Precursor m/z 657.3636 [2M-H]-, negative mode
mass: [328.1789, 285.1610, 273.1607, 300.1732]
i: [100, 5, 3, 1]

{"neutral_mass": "329.1852", "formula": "C17H23N5O2", "fragments": "328.1789 C17H22N5O2-", "rdbe": "9", "smiles": "CC1CCCCC1OCC(=O)Nc1ccc(Cc2nnn[nH]2)cc1", "instrument": "Bruker timsTOF Pro 2", "collision_energy": "stepped 20/40/60 eV", "ccs": "251.2"}
